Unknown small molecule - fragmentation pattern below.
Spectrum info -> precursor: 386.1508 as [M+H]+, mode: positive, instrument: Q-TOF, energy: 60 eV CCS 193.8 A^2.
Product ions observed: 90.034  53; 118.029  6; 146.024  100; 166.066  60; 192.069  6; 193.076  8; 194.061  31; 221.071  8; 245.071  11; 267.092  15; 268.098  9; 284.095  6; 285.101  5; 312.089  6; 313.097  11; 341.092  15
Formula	C23H19N3O3
Smiles	CN(C)C(=O)c1ccccc1NC(=O)c1cc(-c2ccco2)nc2ccccc12
